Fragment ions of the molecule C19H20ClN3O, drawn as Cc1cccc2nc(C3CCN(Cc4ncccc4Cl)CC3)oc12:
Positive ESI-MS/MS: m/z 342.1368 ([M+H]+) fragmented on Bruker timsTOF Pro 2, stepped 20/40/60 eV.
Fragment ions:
94.0657;9
95.0730;4
96.0816;58
127.0192;7
134.0612;5
174.0921;6
186.0921;38
200.1074;6
207.0685;5
216.1263;9
229.1343;24
342.1375;100
CCS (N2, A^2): 187.4
